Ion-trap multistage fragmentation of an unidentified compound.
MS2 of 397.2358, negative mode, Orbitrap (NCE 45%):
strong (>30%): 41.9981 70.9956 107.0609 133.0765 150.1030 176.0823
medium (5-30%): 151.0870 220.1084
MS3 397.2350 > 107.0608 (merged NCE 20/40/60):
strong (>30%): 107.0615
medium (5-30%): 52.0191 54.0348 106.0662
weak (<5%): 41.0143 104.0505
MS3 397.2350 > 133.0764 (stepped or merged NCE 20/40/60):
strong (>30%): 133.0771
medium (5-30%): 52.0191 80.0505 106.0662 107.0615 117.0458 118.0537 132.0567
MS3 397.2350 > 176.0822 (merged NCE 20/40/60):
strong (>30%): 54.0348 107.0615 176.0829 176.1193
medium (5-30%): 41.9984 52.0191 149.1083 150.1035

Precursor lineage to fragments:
C21H29N6O2- -(C15H22N4O2)-> C6H7N2-
C21H29N6O2- -(C13H20N4O2)-> C8H9N2-
C21H29N6O2- -(C12H19N3O)-> C9H10N3O-
Q: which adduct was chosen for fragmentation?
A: [M-H]-
Q: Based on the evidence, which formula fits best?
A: C21H30N6O2
Q: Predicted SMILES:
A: C1CN(c2cc(C)nc(C(C)C)n2)CCN1C(=O)c1n[nH]c2c1CC(C)OC2C
